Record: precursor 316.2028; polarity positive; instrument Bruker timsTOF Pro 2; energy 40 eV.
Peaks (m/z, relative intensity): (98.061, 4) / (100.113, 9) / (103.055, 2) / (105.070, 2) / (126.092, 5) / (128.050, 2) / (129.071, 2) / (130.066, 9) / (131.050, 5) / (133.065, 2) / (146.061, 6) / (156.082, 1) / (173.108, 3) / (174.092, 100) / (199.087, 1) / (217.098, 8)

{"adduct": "[M+H]+", "formula": "C18H25N3O2", "smiles": "C=C(C)CN(CC)C(=O)NCCN1CCc2ccccc2C1=O"}
